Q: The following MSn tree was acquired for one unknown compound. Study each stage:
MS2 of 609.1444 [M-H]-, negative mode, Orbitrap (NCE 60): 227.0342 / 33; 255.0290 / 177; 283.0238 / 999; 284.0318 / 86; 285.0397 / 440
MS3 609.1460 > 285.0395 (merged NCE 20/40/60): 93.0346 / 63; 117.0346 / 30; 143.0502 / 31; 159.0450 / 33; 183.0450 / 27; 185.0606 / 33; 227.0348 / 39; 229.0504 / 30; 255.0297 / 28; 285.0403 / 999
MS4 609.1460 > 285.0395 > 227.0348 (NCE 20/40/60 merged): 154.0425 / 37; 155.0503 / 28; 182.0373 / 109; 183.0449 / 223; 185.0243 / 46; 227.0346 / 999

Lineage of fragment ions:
C27H29O16- -(C12H20O10)-> C15H9O6- -(C2H2O2)-> C13H7O4-
1. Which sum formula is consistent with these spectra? C27H30O16
2. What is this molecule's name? Kaempferol 3,7-diglucoside
3. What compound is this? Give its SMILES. O=c1c(OC2OC(CO)C(O)C(O)C2O)c(-c2ccc(O)cc2)oc2cc(OC3OC(CO)C(O)C(O)C3O)cc(O)c12
